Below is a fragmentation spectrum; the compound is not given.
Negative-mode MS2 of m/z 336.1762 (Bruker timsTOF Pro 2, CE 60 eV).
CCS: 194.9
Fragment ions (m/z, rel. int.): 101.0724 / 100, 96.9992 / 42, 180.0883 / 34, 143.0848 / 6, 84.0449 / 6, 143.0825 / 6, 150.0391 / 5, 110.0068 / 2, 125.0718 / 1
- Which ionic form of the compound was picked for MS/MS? [M-H]-
- Top-ranked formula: C17H27N3O2S
- Putative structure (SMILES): CC(=O)NC(C)(C)C(=O)NCCc1nc(C2CCCCC2)cs1
